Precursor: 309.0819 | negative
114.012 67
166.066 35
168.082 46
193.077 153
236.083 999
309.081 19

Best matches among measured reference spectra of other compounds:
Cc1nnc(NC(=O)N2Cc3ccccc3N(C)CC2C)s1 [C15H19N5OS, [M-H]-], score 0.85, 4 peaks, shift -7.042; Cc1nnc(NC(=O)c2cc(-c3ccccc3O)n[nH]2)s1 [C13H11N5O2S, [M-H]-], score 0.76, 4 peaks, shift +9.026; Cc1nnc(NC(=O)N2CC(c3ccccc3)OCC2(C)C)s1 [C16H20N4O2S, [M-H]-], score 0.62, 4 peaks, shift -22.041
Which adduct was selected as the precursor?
[M-H]-
MONOISOTOPIC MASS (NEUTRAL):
310.0888
Which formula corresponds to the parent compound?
C16H14N4OS
Label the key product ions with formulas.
193.077 C13H9N2-; 168.082 C12H10N-; 114.012 C3H4N3S-
Structure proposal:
c1(C)nnc(NC(=O)c2c3c(nc4ccccc24)CCC3)s1
What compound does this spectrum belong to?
N-(5-methyl-1,3,4-thiadiazol-2-yl)-1H,2H,3H-cyclopenta[b]quinoline-9-carboxamide
Instrument:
Bruker timsTOF Pro 2
Energy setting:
40 eV
CCS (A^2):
175.7
